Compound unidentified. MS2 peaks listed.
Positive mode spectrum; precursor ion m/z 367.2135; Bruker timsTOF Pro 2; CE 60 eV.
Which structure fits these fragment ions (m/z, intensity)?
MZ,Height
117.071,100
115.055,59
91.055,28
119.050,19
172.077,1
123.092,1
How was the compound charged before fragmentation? [M+H]+. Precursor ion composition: C21H27N4O2+. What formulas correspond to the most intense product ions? 91.055 C7H7+. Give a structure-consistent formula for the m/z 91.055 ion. C7H7+. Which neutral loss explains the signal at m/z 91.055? C14H20N4O2. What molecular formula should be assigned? C21H26N4O2. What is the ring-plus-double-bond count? 11. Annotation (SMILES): Cc1c(C2COCCN2C)c(C)nn1Cc1ncc(-c2ccccc2C)o1.
